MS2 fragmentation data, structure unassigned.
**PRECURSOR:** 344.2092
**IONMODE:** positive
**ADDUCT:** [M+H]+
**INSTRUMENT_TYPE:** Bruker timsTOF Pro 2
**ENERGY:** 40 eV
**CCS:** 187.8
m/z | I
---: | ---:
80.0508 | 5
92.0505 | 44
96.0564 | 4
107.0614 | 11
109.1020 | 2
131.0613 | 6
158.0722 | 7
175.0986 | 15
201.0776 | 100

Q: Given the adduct [M+H]+, what is the neutral mass? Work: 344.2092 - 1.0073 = 343.2019 Da.
Filtering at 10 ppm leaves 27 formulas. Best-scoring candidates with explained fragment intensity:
C18H25N5O2 +3.2 ppm, 100%
C18H33NOS2 +4.6 ppm, 80%
C13H25F4N5O +7.0 ppm, 55%
C17H29NO6 +7.1 ppm, 87%
C15H31F2NO3S +7.7 ppm, 54%
Note: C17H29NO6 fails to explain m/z 107.0614, but C18H25N5O2 accounts for it as C6H7N2+.
Of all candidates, C18H25N5O2 explains the product ions best (+3.2 ppm, RDBE 9).
Main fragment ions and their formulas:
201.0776 C10H9N4O+, loss of C8H17NO
175.0986 C9H11N4+, loss of C9H15NO2
158.0722 C9H8N3+, loss of C9H18N2O2
107.0614 C6H7N2+, loss of C12H19N3O2
96.0564 C4H6N3+, loss of C14H20N2O2
92.0505 C6H6N+, loss of C12H20N4O2
80.0508 C5H6N+, loss of C13H20N4O2
Fragment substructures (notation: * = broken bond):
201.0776 *C(=O)Nc1ccnn1Cc1ccccn1
175.0986 *Nc1ccnn1Cc1ccccn1
158.0722 *c1ccnn1Cc1ccccn1
96.0564 *Cn1nccc1N*
We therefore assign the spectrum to CC1(C)CC(NC(=O)Nc2ccnn2Cc2ccccn2)C(C)(C)O1, a compound of formula C18H25N5O2.
